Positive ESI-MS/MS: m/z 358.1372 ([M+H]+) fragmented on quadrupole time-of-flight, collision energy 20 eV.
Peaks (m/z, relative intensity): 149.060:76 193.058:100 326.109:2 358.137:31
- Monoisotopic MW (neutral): 357.1289
- Formulas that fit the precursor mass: C22H19N3S (-0.1 ppm), C8H20ClF4N7O2 (-1.1 ppm), C11H16FN9O4 (-2.8 ppm), C19H17F2N3O2 (+2.9 ppm), C25H15N3 (+9.3 ppm); 77 CHNOPSFCl formulas within 10 ppm
- Which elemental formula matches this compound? C19H17F2N3O2
- Calculated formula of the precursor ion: C19H18F2N3O2+
- How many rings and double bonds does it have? 12
- Identify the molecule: N-{[1-(2,6-difluorophenyl)-1H-pyrazol-3-yl]methyl}-4-(methoxymethyl)benzamide
- Identify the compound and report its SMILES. COCc1ccc(C(=O)NCc2ccn(-c3c(F)cccc3F)n2)cc1
